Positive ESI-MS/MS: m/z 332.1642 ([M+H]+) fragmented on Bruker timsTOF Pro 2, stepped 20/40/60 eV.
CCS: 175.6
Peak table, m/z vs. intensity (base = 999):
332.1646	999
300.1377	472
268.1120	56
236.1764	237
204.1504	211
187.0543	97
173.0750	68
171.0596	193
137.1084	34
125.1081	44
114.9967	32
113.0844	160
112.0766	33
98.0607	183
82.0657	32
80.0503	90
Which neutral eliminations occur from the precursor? CH4O (methanol) to 300.1377. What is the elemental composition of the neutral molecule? C14H25N3O4S. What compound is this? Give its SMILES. CC(C)Cn1cnc(S(=O)(=O)N2CC(OC)CC2COC)c1.
